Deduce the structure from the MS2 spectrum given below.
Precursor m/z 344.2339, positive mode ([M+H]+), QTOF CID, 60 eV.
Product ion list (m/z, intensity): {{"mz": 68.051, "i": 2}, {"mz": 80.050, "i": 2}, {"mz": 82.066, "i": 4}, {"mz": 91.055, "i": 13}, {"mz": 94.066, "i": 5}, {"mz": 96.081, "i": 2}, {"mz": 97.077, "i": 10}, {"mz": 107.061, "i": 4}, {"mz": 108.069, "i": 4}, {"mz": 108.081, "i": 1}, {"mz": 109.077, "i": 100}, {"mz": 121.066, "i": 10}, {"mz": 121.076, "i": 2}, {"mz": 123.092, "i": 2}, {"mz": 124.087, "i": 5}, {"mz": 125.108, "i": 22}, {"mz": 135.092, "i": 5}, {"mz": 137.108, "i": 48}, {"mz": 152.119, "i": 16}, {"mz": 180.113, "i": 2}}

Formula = C20H29N3O2
Smiles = CCn1nc(C)c(CNC(=O)C(C)(C)Cc2ccccc2OC)c1C
